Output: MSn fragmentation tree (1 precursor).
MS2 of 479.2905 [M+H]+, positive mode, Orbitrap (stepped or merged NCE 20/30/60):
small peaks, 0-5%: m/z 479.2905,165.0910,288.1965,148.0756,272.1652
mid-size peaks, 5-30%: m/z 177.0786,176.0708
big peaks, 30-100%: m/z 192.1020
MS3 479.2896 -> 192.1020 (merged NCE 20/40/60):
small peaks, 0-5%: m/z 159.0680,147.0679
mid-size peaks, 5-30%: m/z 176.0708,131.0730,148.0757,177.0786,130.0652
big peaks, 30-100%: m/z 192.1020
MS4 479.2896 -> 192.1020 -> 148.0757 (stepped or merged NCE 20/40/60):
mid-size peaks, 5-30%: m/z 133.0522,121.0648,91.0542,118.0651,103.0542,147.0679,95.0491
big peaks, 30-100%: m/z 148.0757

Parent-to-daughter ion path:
C29H39N2O4+ -(C18H25NO2)-> C11H14NO2+ -(C2H4O)-> C9H10NO+
1. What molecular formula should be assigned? C29H38N2O4
2. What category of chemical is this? Organoheterocyclic compounds > Tetrahydroisoquinolines
3. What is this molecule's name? Dehydroemetine
4. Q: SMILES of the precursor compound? CCC1=C(CC2NCCc3cc(OC)c(OC)cc32)CC2c3cc(OC)c(OC)cc3CCN2C1
